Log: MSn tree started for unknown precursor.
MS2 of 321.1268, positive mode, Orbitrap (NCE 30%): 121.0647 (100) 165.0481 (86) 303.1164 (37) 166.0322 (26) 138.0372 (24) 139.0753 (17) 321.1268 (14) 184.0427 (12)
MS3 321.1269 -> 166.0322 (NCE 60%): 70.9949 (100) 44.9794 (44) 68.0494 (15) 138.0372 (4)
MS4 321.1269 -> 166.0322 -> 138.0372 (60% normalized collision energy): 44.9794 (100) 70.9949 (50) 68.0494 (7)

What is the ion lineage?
C16H21N2O3S+ -(C8H13NO2)-> C8H8NOS+ -(CO)-> C7H8NS+
adduct	[M+H]+
formula	C16H20N2O3S
smiles	O=C(Cc1csc(C2CC2)n1)NC1C2CCC(C2)C1C(=O)O
